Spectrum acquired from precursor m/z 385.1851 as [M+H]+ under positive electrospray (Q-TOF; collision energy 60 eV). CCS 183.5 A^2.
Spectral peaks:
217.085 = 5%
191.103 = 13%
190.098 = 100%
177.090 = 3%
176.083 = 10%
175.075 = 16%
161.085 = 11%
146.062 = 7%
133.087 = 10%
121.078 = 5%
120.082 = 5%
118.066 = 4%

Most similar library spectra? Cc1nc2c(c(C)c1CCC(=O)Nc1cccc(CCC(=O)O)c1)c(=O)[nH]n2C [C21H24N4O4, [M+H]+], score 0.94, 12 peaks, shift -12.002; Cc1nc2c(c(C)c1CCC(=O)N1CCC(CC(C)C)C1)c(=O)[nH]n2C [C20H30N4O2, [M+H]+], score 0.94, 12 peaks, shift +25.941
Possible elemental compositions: C9H25F4N8O2P (+1.0 ppm), C13H29N4O7P (+1.1 ppm), C18H23F3N4O2 (+1.3 ppm), C21H22F2N4O (+4.3 ppm), C17H27F3O6 (+4.8 ppm); 82 CHNOPSFCl formulas within 10 ppm
So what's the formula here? C18H23F3N4O2
Compound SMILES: Cc1nc2c(c(C)c1CCC(=O)N1CCCC(C(F)(F)F)C1)c(=O)[nH]n2C
Give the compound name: 1,4,6-trimethyl-5-{3-oxo-3-[3-(trifluoromethyl)piperidin-1-yl]propyl}-1H,2H,3H-pyrazolo[3,4-b]pyridin-3-one
